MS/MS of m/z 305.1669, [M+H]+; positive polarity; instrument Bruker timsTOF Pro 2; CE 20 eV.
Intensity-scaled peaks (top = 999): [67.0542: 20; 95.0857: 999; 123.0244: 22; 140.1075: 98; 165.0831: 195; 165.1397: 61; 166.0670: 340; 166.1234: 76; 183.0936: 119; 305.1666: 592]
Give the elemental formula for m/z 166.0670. C9H9FNO+
For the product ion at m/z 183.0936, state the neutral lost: C8H10O
Predicted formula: C17H21FN2O2
Which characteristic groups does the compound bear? amide; benzene ring; aryl fluoride
Can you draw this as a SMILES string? CC1(C(=O)NCCNC(=O)c2ccc(F)cc2)CC=CCC1
